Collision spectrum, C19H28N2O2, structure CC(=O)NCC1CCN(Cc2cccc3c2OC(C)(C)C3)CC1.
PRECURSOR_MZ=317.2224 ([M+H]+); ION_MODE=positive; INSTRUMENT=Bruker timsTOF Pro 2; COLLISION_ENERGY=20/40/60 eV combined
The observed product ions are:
91.0549;17
105.0707;5
119.0499;31
161.0974;100
317.2226;49
CCS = 178.0
